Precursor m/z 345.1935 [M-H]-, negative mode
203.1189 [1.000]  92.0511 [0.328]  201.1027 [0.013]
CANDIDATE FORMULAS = C9H28FN8O3P (+0.5 ppm), C18H26N4O3 (+0.8 ppm), C11H26N10OS (-1.2 ppm), C15H30ClF3N2O (+2.6 ppm); 28 CHNOPSFCl formulas within 10 ppm
FORMULA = C18H26N4O3
FRAGMENTS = 203.1189 C12H15N2O-; 92.0511 C6H6N-
GROUPS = amide, urea, benzene ring, piperidine
SMILES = CC(NC(=O)N1CCC(C(=O)Nc2ccccc2)CC1)C(=O)N(C)C
INSTRUMENT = Bruker timsTOF Pro 2
COLLISION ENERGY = 40 eV
CCS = 189.8
